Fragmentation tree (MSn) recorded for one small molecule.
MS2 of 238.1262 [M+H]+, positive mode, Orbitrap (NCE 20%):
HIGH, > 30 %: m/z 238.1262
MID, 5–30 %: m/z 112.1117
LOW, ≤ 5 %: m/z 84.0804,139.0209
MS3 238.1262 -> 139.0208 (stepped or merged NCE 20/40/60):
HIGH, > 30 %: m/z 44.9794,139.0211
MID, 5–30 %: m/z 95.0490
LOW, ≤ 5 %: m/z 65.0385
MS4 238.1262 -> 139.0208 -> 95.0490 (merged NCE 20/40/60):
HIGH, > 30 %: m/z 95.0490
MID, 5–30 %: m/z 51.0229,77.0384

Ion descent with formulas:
C13H20NOS+ -(C6H13N)-> C7H7OS+ -(CS)-> C6H7O+
1. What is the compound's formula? C13H19NOS
2. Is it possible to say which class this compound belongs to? Thioethers / Aryl thioethers
3. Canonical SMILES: CN1CCCC1CCSc1ccc(O)cc1
